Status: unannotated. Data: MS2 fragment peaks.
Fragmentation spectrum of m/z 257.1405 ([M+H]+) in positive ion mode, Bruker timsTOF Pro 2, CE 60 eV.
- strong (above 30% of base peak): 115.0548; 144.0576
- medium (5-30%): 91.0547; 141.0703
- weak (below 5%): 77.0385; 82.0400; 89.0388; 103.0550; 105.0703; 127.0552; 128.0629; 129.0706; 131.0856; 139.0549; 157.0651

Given [M+H]+, one obtains M = 257.1405 - 1.0073 = 256.1332 Da.
Within 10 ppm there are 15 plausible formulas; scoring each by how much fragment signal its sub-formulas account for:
C11H17FN4O2 -1.3 ppm, 38%
C14H16N4O +3.2 ppm, 99%
C12H21N2O2P -3.3 ppm, 35%
C7H13FN10 +9.2 ppm, 81%
Of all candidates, C14H16N4O explains the product ions best (+3.2 ppm, RDBE 9).
Consistent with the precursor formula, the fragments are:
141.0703 C11H9+, loss of C3H8N4O
128.0629 C10H8+, loss of C4H9N4O
115.0548 C9H7+, loss of C5H10N4O
91.0547 C7H7+, loss of C7H10N4O; benzyl/tropylium
82.0400 C3H4N3+, loss of C11H13NO
The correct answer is 2-(2-methylphenyl)-N-[(4H-1,2,4-triazol-3-yl)methyl]cyclopropane-1-carboxamide, C14H16N4O, SMILES Cc1ccccc1C1CC1C(=O)NCc1nnc[nH]1.
